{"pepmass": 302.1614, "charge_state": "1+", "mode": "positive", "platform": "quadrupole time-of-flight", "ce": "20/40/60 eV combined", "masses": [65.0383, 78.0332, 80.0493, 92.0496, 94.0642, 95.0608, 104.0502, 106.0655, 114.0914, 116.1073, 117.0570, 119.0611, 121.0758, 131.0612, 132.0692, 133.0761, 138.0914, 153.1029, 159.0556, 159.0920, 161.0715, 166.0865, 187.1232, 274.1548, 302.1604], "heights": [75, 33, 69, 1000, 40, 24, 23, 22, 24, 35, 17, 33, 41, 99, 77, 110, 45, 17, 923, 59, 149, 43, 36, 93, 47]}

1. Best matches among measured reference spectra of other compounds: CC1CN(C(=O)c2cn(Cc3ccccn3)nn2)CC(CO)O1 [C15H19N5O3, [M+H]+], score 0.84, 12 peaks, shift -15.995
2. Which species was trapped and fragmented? [M+H]+
3. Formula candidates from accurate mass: C15H19N5O2 (+0.8 ppm), C9H25Cl2N7 (-2.4 ppm), C12H25F2NO3S (+6.0 ppm), C11H25ClFN3O3 (-9.0 ppm), C15H24FNO2S (+9.8 ppm); 23 CHNOPSFCl formulas within 10 ppm
4. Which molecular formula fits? C15H19N5O2
5. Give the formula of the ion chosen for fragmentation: C15H20N5O2+
6. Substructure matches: amide; pyridine
7. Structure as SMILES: CC1CCOCCN1C(=O)c1cn(Cc2ccccn2)nn1
